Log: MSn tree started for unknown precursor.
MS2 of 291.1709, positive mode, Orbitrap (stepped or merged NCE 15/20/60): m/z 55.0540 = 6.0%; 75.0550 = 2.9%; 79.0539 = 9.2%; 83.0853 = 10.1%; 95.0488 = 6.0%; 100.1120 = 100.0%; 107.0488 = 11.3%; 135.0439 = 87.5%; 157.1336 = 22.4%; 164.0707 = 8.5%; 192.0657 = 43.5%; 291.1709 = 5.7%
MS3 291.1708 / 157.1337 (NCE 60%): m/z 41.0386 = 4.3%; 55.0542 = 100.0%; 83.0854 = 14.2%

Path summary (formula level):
C16H23N2O3+, minus C8H6O2 gives C8H17N2O+
1. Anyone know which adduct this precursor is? [M+H]+
2. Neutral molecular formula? C16H22N2O3
3. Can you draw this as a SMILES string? Cc1ccc(O)c(C(=O)NCC(=O)NC2CCCCC2)c1
